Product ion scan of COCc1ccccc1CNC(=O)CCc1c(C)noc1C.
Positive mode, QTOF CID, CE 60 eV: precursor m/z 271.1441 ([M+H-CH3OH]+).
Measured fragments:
93.0700 / 100%
91.0544 / 88%
120.0813 / 74%
77.0386 / 52%
68.0495 / 35%
118.0650 / 10%
117.0578 / 6%
110.0602 / 5%
CCS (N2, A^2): 153.6
